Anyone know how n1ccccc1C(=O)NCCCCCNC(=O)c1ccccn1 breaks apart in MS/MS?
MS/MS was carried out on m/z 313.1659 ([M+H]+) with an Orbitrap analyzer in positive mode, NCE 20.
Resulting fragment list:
Peak, m/z, INTENSITY, label
1, 313.1662, 87, C17H21N4O2+
2, 295.1558, 13, C17H19N4O+
3, 191.1178, 100, C11H15N2O+
4, 190.1339, 2, C11H16N3+
5, 173.1074, 2, C11H13N2+
6, 135.0552, 14, C7H7N2O+
7, 123.0552, 5, C6H7N2O+
